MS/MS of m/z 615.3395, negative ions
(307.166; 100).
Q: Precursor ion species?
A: [2M-H]-
Q: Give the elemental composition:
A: C16H24N2O4
Q: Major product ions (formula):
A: 307.166 C16H23N2O4-
Q: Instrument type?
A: Bruker timsTOF Pro 2
Q: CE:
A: 20 eV
Q: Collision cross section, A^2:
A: 255.3
